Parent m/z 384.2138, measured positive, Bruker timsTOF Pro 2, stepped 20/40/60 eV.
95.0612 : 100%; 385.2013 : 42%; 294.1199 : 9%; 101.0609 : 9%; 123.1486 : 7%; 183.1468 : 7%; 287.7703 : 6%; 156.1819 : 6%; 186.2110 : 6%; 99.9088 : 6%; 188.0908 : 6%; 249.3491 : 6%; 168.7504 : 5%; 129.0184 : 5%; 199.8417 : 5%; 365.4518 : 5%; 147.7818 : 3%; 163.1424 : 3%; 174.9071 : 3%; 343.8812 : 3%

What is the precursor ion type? [M+H]+. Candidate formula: C19H25N7O2. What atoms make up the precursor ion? C19H26N7O2+. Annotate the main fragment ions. 95.0612 C5H7N2+. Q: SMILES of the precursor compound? COc1c(C(=O)N2CCCN(Cc3cnn(C)c3)CC2)cnc2c1cnn2C.
